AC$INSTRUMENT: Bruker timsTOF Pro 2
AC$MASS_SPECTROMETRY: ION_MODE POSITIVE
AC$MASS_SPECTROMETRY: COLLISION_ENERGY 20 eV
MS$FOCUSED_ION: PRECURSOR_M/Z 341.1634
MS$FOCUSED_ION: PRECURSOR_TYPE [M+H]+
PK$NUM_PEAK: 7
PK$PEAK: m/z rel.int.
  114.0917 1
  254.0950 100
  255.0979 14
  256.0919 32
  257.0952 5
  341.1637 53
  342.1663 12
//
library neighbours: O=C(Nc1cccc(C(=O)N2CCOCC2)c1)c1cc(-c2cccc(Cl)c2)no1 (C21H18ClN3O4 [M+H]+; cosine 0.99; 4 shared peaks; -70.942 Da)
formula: C17H25ClN2O3
neutral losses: C4H9NO (morpholine) to 254.0950
smiles: Cc1cc(Cl)c(C(=O)N(CCO)CCN2CCOCC2)cc1C
